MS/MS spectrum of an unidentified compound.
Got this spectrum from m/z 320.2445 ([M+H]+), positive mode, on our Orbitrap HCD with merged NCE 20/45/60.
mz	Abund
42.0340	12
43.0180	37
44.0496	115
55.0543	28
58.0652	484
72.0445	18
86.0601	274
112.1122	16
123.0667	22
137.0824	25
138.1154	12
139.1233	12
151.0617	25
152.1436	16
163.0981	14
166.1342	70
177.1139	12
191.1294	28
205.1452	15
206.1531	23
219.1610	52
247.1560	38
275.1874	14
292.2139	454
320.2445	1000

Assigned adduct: [M+H]+. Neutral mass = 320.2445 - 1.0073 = 319.2372 Da.
Searched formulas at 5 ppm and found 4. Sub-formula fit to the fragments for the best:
C17H29N5O 0.0 ppm, 100%
C17H37NS2 +1.5 ppm, 65%
C14H30FN5O2 -3.5 ppm, 57%
Peak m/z 86.0601 is consistent with C4H8NO+, a subformula of C17H29N5O but not of C17H37NS2.
The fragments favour C17H29N5O (0.0 ppm; RDBE 6).
Explained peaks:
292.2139 C15H26N5O+, loss of ethylene (C2H4)
247.1560 C13H19N4O+, loss of C4H11N
219.1610 C12H19N4+, loss of C5H11NO
86.0601 C4H8NO+, loss of C13H22N4
58.0652 C3H8N+, loss of C14H22N4O
44.0496 C2H6N+, loss of C15H24N4O
43.0180 C2H3O+, loss of C15H27N5
Fragment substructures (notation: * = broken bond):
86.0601 *CC(=O)N(C)C
Formula C17H29N5O - structure CC1CC(C)CN(c2nnc(C3CCC3)n2CC(=O)N(C)C)C1.
